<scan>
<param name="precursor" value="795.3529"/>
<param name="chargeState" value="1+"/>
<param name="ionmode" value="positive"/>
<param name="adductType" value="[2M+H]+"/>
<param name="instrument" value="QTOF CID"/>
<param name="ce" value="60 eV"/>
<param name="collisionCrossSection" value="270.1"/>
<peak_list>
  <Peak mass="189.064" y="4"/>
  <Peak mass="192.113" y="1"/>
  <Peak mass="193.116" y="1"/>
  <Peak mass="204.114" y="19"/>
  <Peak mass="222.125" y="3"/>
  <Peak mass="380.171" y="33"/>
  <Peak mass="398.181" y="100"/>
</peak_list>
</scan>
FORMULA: C18H22F3N5O2
SMILES: Cc1cc(C(F)(F)F)cc(NCC2CC(c3nnc4n3CCOC4)CC2O)n1
